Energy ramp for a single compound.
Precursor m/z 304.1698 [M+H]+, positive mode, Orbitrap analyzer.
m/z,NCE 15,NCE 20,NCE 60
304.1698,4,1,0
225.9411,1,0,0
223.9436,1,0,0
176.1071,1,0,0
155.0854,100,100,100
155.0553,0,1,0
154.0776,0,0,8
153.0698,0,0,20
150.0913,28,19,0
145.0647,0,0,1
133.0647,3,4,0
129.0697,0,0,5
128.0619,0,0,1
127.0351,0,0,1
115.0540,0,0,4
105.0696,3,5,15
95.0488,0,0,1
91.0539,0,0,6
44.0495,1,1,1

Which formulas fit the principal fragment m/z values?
155.0854 C12H11+; 153.0698 C12H9+; 150.0913 C9H12NO+; 105.0696 C8H9+
Composition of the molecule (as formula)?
C21H21NO
Please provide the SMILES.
CC(NC(=O)CCc1ccccc1)c1ccc2ccccc2c1
